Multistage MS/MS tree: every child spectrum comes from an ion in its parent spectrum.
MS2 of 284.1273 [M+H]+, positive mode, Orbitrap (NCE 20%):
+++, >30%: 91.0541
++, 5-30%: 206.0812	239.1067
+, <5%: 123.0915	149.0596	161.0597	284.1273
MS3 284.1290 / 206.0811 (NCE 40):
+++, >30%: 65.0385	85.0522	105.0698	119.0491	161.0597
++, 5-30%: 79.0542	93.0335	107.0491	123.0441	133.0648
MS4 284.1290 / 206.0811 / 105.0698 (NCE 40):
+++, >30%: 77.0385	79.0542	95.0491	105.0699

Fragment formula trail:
C17H18NO3+, minus C6H6 gives C11H12NO3+, minus C3H3NO3 gives C8H9+
State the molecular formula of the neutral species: C17H17NO3. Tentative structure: CC1Oc2ccccc2OC1C(=O)NCc1ccccc1.
